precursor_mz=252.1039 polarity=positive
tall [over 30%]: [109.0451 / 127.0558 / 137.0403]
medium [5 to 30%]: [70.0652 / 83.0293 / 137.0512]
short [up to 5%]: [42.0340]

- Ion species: [M+H]+
- Formulas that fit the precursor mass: C6H14FN7OS (+0.7 ppm), C10H15F2NO4 (-1.2 ppm), C8H18ClN5S (-2.1 ppm), C13H14FNO3 (+3.4 ppm), C11H16F3NS (+4.3 ppm); 6 CHNOPSFCl formulas within 5 ppm
- Formula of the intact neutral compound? C13H14FNO3
- In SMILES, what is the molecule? Cc1cc(F)cc(C(=O)NC2(C(=O)O)CCC2)c1
- Which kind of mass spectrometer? Orbitrap ID-X
- Energy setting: 60% (normalized)
